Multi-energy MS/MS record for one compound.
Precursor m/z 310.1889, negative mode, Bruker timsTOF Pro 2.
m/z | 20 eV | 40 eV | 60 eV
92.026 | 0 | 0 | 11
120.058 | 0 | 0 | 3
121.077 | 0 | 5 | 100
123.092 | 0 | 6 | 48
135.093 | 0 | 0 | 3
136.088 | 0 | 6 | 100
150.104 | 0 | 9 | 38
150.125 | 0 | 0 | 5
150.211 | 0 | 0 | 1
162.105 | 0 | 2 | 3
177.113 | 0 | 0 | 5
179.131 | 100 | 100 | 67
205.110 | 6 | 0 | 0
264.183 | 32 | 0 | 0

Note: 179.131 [C9H15N4-] is the top peak at low CE, replaced by 121.077 [C7H9N2-] once the energy is high.
Q: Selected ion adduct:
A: [M+HCOO]-
Q: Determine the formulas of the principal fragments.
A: 264.183 C13H22N5O-; 179.131 C9H15N4-; 150.104 C8H12N3-; 136.088 C7H10N3-; 123.092 C7H11N2-; 121.077 C7H9N2-; 92.026 C4H2N3-
Q: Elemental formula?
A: C13H23N5O
Q: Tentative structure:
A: CC(C)NC(=O)NCCNc1ccnc(C(C)C)n1
